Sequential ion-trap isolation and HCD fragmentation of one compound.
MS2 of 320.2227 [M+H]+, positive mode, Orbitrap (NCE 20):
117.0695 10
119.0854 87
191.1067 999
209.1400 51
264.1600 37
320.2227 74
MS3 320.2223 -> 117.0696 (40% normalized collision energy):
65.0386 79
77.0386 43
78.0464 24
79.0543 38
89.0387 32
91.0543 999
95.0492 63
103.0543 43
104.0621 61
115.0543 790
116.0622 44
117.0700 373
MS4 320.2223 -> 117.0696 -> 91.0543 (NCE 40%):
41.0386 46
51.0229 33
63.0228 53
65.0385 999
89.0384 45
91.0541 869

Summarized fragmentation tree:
C19H30NO3+ -(C10H21NO3)-> C9H9+ -(C2H2)-> C7H7+
Give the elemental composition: C19H29NO3
Structure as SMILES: Cc1cc(C2OCCO2)c(C)cc1CNC1CCOC(C)(C)C1
